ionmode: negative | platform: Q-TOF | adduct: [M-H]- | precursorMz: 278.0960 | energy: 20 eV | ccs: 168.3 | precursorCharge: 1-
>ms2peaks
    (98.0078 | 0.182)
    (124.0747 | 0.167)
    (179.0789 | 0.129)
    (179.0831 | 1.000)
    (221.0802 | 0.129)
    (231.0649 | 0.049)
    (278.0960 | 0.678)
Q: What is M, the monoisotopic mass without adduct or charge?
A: 279.1041
Q: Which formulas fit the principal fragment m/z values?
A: 179.0831 C9H11N2O2-; 124.0747 C7H10NO-; 98.0078 C4H4NS-
Q: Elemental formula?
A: C13H17N3O2S
Q: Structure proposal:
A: Cc1csc(CNC(=O)c2c(C)noc2C(C)C)n1
